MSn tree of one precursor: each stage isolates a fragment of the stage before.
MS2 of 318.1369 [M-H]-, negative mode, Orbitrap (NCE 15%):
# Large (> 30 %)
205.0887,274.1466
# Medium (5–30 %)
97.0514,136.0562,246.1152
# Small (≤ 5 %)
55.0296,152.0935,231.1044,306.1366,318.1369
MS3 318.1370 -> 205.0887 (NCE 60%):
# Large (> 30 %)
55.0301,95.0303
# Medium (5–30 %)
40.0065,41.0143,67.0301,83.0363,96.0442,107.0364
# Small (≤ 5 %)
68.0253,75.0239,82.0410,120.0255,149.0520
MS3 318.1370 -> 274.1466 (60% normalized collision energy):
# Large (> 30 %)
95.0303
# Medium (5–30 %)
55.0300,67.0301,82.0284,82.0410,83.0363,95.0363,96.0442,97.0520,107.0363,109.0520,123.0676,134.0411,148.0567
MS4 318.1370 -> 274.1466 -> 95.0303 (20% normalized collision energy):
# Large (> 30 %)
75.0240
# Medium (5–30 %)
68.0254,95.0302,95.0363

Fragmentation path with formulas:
C15H17FN5O2- -(CO2)-> C14H17FN5- -(C8H13N5)-> C6H4F-
{"formula": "C15H18FN5O2", "smiles": "c1nnc(N2CCN(C(C(=O)O)c3ccc(F)cc3)CC2)n1C"}
